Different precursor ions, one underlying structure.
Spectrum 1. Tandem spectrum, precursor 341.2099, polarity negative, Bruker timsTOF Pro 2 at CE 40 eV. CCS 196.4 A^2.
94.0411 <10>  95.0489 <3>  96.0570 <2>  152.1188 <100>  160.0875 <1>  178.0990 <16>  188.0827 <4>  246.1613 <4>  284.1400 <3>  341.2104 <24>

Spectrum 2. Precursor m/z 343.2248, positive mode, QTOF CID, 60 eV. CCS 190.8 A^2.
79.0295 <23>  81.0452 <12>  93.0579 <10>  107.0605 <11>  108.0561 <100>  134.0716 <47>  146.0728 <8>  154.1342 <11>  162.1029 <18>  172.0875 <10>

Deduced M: 342.2172 from 341.2099 as [M-H]-, 342.2175 from 343.2248 as [M+H]+.
Give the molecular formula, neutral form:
C18H26N6O
Top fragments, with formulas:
from the [M-H]- precursor, 246.1613 C14H20N3O-, 188.0827 C10H10N3O-, 178.0990 C9H12N3O-, 152.1188 C8H14N3-, 94.0411 C4H4N3-
Proposed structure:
C(=O)(Nc1cc(CC(C)(C)C)n[nH]1)C1CCN(c2cnccn2)CC1
